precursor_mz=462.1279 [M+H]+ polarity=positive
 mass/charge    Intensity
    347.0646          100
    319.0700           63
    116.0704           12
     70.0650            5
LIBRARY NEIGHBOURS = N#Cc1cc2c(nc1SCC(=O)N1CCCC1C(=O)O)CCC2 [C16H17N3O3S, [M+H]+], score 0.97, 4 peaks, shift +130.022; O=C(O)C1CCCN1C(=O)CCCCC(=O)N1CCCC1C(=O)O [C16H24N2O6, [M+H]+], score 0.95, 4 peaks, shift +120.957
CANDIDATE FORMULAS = C25H20FN3O3S (-0.7 ppm), C25H18ClF2N5 (-2.7 ppm), C12H25F2NO15 (+3.0 ppm), C12H25ClN7O8P (+3.4 ppm); 154 CHNOPSFCl formulas within 5 ppm
FORMULA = C25H20FN3O3S
DIAGNOSTIC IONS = 70.0650 = pyrrolinium (proline/pyrrolidine immonium)
SMILES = N#Cc1c(-c2ccc(F)cc2)cc(-c2ccccc2)nc1SCC(=O)N1CCCC1C(=O)O
INSTRUMENT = Orbitrap ID-X
COLLISION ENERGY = NCE 30
